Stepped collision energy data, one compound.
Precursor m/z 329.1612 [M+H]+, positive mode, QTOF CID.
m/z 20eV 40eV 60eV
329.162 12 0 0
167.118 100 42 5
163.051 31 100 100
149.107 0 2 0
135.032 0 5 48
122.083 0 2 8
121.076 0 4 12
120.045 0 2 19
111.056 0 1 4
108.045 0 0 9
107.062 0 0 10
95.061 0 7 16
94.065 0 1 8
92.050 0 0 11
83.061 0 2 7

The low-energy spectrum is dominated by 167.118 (C9H15N2O+), the high-energy spectrum by 163.051 (C8H7N2O2+).
1. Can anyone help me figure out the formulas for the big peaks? 167.118 C9H15N2O+, 163.051 C8H7N2O2+, 121.076 C7H9N2+, 120.045 C7H6NO+, 107.062 C6H7N2+, 95.061 C5H7N2+, 92.050 C6H6N+
2. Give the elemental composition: C17H20N4O3
3. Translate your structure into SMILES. Cn1nccc1C1OCCCC1CNc1ccc2oc(=O)[nH]c2c1
4. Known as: 5-({[(2R,3S)-2-(1-methyl-1H-pyrazol-5-yl)oxan-3-yl]methyl}amino)-2,3-dihydro-1,3-benzoxazol-2-one
